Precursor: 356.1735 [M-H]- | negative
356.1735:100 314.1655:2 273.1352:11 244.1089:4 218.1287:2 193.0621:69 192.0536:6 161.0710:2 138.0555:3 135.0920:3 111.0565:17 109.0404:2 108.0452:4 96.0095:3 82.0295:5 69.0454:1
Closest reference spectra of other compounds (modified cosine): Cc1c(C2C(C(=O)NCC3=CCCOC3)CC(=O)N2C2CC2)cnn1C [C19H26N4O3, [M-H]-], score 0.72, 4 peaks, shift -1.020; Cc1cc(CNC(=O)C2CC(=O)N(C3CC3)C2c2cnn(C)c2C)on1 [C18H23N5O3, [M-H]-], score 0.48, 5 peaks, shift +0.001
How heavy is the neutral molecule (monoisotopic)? 357.1801
Assigned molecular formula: C18H23N5O3
Give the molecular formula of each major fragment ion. 273.1352 C14H17N4O2-, 193.0621 C9H9N2O3-, 111.0565 C5H7N2O-, 108.0452 C6H6NO-, 82.0295 C4H4NO-
Elucidated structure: Cc1ncc(CNC(=O)C2CC(=O)N(C3CC3)C2c2cnn(C)c2C)o1
MS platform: Bruker timsTOF Pro 2
Energy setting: 20/40/60 eV combined
Collision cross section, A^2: 191.2
